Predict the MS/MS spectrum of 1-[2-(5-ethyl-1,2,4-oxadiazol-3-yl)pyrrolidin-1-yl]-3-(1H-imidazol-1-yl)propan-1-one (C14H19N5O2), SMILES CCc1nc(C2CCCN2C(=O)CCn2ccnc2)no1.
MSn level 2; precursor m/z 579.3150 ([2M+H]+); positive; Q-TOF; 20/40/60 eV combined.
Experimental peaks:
[[138.069,27]; [166.097,24]; [194.094,35]; [222.124,432]; [272.151,27]; [290.161,1000]]
